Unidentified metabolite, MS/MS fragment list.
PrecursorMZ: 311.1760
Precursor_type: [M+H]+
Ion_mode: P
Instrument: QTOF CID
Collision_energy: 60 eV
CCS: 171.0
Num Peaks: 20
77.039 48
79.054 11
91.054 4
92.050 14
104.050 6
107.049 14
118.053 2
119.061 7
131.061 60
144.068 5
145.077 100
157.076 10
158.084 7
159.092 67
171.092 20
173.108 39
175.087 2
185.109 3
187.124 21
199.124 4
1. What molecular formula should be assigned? C19H22N2O2
2. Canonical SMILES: OCCCc1nc2ccccc2n1CCCOc1ccccc1
